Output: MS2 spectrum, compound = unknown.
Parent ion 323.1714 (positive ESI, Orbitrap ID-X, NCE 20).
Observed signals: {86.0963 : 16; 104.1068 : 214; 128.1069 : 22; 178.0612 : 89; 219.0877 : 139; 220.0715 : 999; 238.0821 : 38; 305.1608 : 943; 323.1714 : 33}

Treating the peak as [M+H]+ leaves a neutral of 323.1714 - 1.0073 = 322.1641 Da.
The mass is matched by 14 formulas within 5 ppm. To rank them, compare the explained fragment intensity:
C15H22N4O4 +0.1 ppm, 100%
C9H23N8O3P +3.3 ppm, 96%
C13H24F2N4OS +0.7 ppm, 91%
C10H23ClN8O2 +2.7 ppm, 91%
The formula C15H22N4O4 best accounts for the observed fragments, at +0.1 ppm and RDBE 7.
Sub-formulas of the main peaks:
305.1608 C15H21N4O3+, loss of water (H2O)
220.0715 C10H10N3O3+, loss of C5H13NO
219.0877 C10H11N4O2+, loss of C5H12O2
178.0612 C8H8N3O2+, loss of C7H15NO2
104.1068 C5H14NO+, loss of C10H9N3O3
Fragment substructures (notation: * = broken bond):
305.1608 *CC(NC(=O)CCc1c(C)[nH]c2cc(=O)[nH]n2c1=O)C(C)C
220.0715 *C(=O)CCc1c(C)[nH]c2cc(=O)[nH]n2c1=O
178.0612 *Cc1c(C)[nH]c2cc(=O)[nH]n2c1=O
104.1068 *NC(CO)C(C)C
Solution: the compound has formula C15H22N4O4 and SMILES Cc1[nH]c2cc(=O)[nH]n2c(=O)c1CCC(=O)NC(CO)C(C)C.
